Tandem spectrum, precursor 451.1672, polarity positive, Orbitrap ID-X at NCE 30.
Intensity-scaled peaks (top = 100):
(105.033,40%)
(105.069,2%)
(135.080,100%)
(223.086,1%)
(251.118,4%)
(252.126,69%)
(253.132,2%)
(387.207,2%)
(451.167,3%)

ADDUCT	[M+H]+
FORMULA	C25H26N2O4S
SMILES	COc1ccc(CCS(=O)(=O)Nc2ccc3c(c2)N(C(=O)c2ccccc2)CCC3)cc1
